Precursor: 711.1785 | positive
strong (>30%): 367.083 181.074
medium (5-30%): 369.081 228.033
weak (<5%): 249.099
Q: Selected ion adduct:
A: [2M+Na]+
Q: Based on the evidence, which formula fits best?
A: C16H16N4O3S
Q: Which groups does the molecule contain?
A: sulfone, benzene ring, imidazole
Q: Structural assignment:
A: Cc1ccccc1-n1ccnc1S(=O)(=O)Cc1noc(C2CC2)n1
Q: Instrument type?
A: Bruker timsTOF Pro 2
Q: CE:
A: 60 eV
Q: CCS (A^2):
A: 254.1
